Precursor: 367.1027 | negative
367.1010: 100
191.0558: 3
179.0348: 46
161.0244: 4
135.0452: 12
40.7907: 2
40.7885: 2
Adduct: [M-H]-
Formula: C17H20O9
Precursor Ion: C17H19O9-
Fragments: 179.0348 C9H7O4-; 161.0244 C9H5O3-; 135.0452 C8H7O2-
Class: Organooxygen compounds / Alcohols and polyols
Np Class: Shikimates and Phenylpropanoids / Phenylpropanoids (C6-C3)
Smiles: C1(O)C(O)CC(O)(C(=O)OC)CC1OC(=O)C=Cc1ccc(O)c(O)c1
Name: Methyl chlorogenate
Reported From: Sinoadina racemosa, Chimarrhis turbinata, Centaurea bracteata, Viburnum dilatatum, among others
Instrument: Orbitrap ID-X
Collision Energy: NCE 20
